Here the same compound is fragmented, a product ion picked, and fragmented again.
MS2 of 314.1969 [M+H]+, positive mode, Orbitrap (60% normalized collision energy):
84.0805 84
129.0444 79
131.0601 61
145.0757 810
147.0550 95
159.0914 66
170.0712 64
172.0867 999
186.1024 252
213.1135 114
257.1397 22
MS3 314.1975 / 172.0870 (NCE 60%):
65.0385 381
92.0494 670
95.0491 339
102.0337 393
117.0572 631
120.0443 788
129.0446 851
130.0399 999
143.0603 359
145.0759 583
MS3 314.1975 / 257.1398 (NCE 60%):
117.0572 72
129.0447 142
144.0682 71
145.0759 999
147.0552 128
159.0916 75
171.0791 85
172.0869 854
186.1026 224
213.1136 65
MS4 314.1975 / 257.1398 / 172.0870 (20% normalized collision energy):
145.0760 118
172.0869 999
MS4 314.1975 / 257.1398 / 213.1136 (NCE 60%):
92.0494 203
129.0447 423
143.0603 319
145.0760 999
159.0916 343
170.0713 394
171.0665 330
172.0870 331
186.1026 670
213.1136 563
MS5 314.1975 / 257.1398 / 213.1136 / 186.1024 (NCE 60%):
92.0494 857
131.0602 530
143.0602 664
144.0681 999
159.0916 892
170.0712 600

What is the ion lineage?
C17H24N5O+, minus C7H14N2O gives C10H10N3+
C17H24N5O+, minus C3H7N gives C14H17N4O+, minus C4H7NO gives C10H10N3+
C17H24N5O+, minus C3H7N gives C14H17N4O+, minus C2H4O gives C12H13N4+, minus CHN gives C11H12N3+
{"formula": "C17H23N5O", "name": "2-(4-methylpiperazin-1-yl)-3-(morpholin-4-yl)quinoxaline", "smiles": "CN1CCN(c2nc3ccccc3nc2N2CCOCC2)CC1"}
